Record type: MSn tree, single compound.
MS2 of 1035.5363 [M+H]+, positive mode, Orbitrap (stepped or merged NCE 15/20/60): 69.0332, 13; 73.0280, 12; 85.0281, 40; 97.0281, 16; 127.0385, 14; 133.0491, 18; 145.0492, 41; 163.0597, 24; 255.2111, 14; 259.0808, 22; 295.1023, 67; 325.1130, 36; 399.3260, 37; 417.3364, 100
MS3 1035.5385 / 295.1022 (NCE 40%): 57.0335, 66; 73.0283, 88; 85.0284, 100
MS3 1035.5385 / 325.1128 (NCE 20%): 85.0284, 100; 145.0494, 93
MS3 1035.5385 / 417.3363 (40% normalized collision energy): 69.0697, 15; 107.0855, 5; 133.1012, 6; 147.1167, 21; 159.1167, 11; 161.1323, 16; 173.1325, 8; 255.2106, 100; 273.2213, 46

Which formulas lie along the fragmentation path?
C50H83O22+, minus C23H38O19 gives C27H45O3+
1. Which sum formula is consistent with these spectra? C50H82O22
2. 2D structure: CC1CCC2(OC1)OC1CC3C4CCC5CC(OC6OC(CO)C(OC7OC(COC8OCC(O)C(O)C8O)C(OC8OC(CO)C(O)C(O)C8O)C(O)C7O)C(O)C6O)CCC5(C)C4CCC3(C)C1C2C
